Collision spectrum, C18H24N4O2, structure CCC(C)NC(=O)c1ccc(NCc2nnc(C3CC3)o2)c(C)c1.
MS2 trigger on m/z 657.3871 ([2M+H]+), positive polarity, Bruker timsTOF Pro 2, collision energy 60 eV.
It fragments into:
mz:111.0555 intensity:16 id:C5H7N2O+
mz:120.0810 intensity:5 id:C8H10N+
mz:146.0599 intensity:4 id:C9H8NO+
mz:163.0869 intensity:14 id:C9H11N2O+
mz:219.1498 intensity:100 id:C13H19N2O+
mz:256.1085 intensity:20 id:C14H14N3O2+
mz:329.1966 intensity:4 id:C18H25N4O2+
